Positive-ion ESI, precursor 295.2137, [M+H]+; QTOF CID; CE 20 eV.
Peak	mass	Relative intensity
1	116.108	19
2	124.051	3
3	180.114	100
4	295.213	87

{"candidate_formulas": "C8H26N10S (+0.5 ppm), C12H27FN4O3 (-1.0 ppm), C15H26N4O2 (+2.9 ppm), C14H31ClN2O2 (-3.3 ppm); 10 CHNOPSFCl formulas within 10 ppm", "formula": "C15H26N4O2", "precursor_ion": "C15H27N4O2+", "fragments": "180.114 C9H14N3O+, 124.051 C5H6N3O+, 116.108 C6H14NO+", "smiles": "CCCCn1ncc(NC(=O)N2CCCOC(C)C2)c1C"}
